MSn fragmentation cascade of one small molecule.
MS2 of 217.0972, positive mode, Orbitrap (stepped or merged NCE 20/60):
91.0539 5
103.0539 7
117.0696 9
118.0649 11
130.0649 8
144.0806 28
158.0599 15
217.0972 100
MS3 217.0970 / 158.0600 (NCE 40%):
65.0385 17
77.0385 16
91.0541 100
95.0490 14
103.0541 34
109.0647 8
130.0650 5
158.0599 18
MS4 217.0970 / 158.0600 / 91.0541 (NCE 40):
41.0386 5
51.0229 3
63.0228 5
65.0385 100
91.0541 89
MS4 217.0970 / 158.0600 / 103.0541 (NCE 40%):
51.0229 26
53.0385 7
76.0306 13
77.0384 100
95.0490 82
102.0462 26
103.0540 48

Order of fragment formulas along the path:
C12H13N2O2+, minus C2H5NO gives C10H8NO+, minus C3HNO gives C7H7+
C12H13N2O2+, minus C2H5NO gives C10H8NO+, minus C2HNO gives C8H7+
Selected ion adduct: [M+H]+. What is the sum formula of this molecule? C12H12N2O2. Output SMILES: Cc1cccc(-c2nc(C(=O)O)c(C)[nH]2)c1.
